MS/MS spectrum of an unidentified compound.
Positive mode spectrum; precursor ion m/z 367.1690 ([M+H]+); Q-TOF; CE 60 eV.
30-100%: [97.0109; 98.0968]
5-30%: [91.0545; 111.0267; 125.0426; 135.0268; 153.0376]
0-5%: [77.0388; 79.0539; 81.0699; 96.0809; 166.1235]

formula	C18H26N2O4S
smiles	CC(=O)N(CC(=O)O)C1CCCN(C(=O)CCCc2cccs2)CC1
